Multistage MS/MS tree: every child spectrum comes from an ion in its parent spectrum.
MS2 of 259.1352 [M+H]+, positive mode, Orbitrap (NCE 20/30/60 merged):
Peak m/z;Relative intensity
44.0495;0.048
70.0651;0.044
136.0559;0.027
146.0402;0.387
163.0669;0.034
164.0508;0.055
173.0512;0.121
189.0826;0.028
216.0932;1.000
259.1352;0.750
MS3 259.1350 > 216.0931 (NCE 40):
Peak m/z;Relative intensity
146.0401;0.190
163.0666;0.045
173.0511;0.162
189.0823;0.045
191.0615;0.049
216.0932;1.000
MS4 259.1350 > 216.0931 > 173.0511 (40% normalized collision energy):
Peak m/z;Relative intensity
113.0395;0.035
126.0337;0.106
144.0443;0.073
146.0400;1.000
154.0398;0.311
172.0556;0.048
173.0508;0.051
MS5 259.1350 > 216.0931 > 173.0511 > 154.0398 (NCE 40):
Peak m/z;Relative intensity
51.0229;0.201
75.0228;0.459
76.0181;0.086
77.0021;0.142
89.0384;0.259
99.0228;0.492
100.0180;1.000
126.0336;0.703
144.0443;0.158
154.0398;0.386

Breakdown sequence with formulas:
C14H16FN4+ -(C2H5N)-> C12H11FN3+ -(C2H5N)-> C10H6FN2+
FORMULA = C14H15FN4
SMILES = Fc1ccc(-c2cncc(N3CCNCC3)n2)cc1
NAME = 2-(4-fluorophenyl)-6-(piperazin-1-yl)pyrazine
